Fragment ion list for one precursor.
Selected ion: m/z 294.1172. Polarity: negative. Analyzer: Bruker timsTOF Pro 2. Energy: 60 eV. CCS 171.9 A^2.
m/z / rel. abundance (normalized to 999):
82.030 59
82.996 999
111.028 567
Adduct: [M-H]-
Formula: C15H21NO3S
Name: 3-[1-(3-ethylthiophene-2-carbonyl)piperidin-3-yl]propanoic acid
Smiles: CCc1ccsc1C(=O)N1CCCC(CCC(=O)O)C1
